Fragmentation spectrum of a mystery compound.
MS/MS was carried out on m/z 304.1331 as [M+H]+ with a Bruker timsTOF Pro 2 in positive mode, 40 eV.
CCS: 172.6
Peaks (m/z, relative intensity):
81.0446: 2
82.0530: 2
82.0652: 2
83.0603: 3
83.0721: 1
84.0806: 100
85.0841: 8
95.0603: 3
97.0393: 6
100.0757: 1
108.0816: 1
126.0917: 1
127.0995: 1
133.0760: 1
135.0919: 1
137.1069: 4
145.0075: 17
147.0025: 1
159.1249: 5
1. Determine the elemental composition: C12H21N3O4S
2. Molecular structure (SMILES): COCC1CN(S(=O)(=O)c2ccnn2C)CC(C)(C)O1
